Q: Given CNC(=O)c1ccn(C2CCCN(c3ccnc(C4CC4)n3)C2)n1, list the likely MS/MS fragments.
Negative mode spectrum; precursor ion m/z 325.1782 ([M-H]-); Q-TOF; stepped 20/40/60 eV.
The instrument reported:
67.0300 = 43 C3H3N2- / 124.0515 = 100 C5H6N3O- / 134.0719 = 58 C7H8N3- / 183.0150 = 3 / 190.0987 = 2 C10H12N3O- / 325.1819 = 16
Collision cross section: 183.4
